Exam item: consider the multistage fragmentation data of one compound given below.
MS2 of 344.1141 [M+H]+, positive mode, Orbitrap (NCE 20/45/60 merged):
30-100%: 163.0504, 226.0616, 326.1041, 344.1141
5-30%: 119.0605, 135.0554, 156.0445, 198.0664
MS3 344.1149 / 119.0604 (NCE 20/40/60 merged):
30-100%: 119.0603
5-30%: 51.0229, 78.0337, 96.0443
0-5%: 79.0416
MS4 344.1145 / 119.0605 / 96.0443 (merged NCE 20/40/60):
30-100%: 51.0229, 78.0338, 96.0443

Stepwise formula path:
C19H14N5O2+, minus C12H7N3O2 gives C7H7N2+
- Chemical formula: C19H13N5O2
- Canonical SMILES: O=C(Nc1ccc2nc(-c3ccco3)[nH]c2c1)c1cccn2ccnc12
